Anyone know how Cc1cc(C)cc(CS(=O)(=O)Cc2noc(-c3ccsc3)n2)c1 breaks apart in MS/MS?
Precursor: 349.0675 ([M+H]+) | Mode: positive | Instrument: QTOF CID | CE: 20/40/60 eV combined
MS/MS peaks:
77.0388;26 91.0543;131 103.0542;29 104.0621;35 110.9903;77 117.0701;39 119.0859;1000 176.1077;26
